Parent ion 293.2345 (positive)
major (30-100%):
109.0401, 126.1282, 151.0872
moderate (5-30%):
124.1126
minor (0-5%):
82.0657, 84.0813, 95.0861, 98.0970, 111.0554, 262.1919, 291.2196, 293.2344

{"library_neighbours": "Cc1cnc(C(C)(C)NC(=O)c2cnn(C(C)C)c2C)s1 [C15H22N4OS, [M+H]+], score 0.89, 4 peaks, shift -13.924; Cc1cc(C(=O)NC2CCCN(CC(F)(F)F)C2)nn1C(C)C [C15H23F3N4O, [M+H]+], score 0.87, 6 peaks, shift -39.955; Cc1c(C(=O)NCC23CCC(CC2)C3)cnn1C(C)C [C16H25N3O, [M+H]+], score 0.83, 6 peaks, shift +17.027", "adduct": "[M+H]+", "formula": "C16H28N4O", "fragments": "151.0872 C8H11N2O+; 126.1282 C8H16N+; 109.0401 C5H5N2O+", "groups": "amide; tertiary amine; piperidine; pyrazole", "smiles": "C(C)(C)n1nc(C(=O)NCC2(C)CCN(C)CC2)cc1C", "name": "N-[(1,4-dimethylpiperidin-4-yl)methyl]-5-methyl-1-(propan-2-yl)-1H-pyrazole-3-carboxamide", "instrument": "Bruker timsTOF Pro 2", "collision_energy": "40 eV", "ccs": "175.5"}
